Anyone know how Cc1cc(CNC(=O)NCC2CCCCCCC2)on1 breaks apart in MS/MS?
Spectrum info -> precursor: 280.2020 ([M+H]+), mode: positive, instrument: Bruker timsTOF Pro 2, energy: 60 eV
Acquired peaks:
68.050 57
72.045 84
77.039 29
79.055 56
81.071 72
82.030 55
83.086 37
84.045 48
95.061 37
96.045 999
